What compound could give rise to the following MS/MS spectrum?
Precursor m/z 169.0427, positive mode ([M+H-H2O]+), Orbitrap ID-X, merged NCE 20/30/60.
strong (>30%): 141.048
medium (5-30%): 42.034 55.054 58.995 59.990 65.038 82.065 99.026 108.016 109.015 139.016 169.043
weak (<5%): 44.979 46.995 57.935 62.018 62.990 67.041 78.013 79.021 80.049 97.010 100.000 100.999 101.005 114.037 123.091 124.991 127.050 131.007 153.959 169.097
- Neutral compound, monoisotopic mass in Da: 186.0463
- Neutral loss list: CO (carbon monoxide) to 141.048
- Which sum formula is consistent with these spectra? C7H10N2O2S
- What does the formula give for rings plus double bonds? 4
- Which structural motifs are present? carboxylic acid; thiazole
- Suggested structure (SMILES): CC(C)c1sc(N)nc1C(=O)O
